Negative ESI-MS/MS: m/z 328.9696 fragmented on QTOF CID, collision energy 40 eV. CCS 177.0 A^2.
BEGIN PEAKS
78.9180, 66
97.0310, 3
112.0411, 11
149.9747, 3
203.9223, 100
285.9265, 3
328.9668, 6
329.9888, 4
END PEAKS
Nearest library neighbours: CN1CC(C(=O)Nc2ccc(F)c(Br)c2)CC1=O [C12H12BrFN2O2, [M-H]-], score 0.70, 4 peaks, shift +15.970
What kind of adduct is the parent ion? [M-H]-
Chemical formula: C12H12BrClN2O2
Neutral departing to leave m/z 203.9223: C6H7NO2
Proposed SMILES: CN1CC(C(=O)Nc2ccc(Br)c(Cl)c2)CC1=O
